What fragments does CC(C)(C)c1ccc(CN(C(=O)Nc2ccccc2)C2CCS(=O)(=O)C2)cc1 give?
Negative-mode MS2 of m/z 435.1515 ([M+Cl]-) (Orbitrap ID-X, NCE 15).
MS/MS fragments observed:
|peak_mz|norm. int.|
|-----|-----|
|92.0505|6|
|281.1656|100|
|399.1749|53|
|435.1522|13|
